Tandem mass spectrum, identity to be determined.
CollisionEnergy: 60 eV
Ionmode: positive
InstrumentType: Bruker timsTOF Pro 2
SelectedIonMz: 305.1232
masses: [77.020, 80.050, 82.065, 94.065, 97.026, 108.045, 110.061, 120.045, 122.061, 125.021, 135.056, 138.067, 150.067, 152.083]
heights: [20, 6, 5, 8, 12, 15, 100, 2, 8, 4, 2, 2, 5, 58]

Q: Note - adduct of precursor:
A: [M+H]+
Q: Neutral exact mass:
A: 304.1147
Q: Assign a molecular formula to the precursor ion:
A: C12H16F3N4O2+
Q: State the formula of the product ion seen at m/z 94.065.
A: C6H8N+
Q: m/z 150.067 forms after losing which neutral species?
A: C5H8F3NO
Q: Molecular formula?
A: C12H15F3N4O2
Q: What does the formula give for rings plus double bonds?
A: 6
Q: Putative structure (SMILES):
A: Nc1nc(O)cc(C2CCN(C(=O)CCC(F)(F)F)C2)n1
